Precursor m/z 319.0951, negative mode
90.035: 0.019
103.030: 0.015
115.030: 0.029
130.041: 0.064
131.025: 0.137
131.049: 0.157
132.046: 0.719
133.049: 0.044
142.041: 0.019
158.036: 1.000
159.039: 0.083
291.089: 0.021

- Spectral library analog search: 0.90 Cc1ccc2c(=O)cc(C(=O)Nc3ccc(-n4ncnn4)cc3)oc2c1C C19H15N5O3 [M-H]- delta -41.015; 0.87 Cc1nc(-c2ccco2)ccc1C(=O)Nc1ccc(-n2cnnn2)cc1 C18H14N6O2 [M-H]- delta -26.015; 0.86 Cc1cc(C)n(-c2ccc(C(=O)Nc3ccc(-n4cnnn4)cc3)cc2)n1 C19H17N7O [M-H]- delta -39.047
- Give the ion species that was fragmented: [M-H]-
- Identify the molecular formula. C16H12N6O2
- Rings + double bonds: 14
- Compound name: 5-methyl-N-[4-(1H-1,2,3,4-tetrazol-1-yl)phenyl]furo[3,2-b]pyridine-2-carboxamide
- SMILES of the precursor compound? Cc1ccc2oc(C(=O)Nc3ccc(-n4cnnn4)cc3)cc2n1
- Instrument: Bruker timsTOF Pro 2
- Which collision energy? 40 eV
- Collision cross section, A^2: 180.7
